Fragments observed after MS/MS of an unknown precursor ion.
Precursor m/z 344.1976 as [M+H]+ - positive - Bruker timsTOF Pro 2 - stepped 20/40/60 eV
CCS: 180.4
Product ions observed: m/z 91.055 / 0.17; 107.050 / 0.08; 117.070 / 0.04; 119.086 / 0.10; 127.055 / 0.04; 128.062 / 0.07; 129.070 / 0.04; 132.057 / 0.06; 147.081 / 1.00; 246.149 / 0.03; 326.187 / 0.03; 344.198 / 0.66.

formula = C19H25N3O3
smiles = Cc1noc(CC2(O)CCCN(CCc3ccc4c(c3)CCO4)C2)n1
